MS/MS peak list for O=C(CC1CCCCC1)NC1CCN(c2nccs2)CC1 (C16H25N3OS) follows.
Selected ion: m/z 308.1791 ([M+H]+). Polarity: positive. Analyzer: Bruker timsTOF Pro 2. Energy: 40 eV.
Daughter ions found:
#mass	Int.	Annotation
97.1017	28.7	C7H13+
113.0173	81.0	C4H5N2S+
139.0329	14.9	C6H7N2S+
167.0643	100.0	C8H11N2S+
184.0908	26.4	C8H14N3S+
308.1795	2.1	C16H26N3OS+
Collision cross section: 176.1
